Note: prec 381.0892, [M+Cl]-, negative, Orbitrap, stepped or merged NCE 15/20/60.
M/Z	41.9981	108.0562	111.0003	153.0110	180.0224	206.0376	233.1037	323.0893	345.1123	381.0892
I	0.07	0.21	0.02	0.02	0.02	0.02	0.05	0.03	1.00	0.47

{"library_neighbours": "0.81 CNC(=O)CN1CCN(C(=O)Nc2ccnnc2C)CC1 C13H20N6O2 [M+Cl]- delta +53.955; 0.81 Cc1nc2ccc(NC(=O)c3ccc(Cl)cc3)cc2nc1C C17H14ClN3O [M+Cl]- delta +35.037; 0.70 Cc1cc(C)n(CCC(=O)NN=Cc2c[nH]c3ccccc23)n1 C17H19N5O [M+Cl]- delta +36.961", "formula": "C17H19ClN4O2", "precursor_ion": "C17H19Cl2N4O2-", "fragments": "345.1123 C17H18ClN4O2-, 233.1037 C11H13N4O2-, 108.0562 C5H6N3-, 41.9981 CNO-", "diagnostic_ions": "41.9981 = cyanate", "smiles": "n1c(NC2COCCC2NC(=O)c2ccc(Cl)cc2)ccnc1C"}
